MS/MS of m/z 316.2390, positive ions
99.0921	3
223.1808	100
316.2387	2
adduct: [M+H]+
neutral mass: 315.2311
formula: C19H29N3O
smiles: O=C(CC1CCCCC1)N1CCN(CCc2ccncc2)CC1
instrument: Bruker timsTOF Pro 2
collision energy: 20 eV
ccs: 180.3
